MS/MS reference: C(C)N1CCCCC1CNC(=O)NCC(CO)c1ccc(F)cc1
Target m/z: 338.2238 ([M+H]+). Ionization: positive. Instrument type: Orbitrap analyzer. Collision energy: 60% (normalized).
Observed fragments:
|m/z (Th)|rel. int. %|ion|
|:-:|:-:|:-:|
|58.065|27|C3H8N+|
|67.054|23|C5H7+|
|72.080|40|C4H10N+|
|81.070|42|C6H9+|
|109.044|47|C7H6F+|
|126.127|100|C8H16N+|
|141.102|60|C7H13N2O+|
|169.133|46|C9H17N2O+|
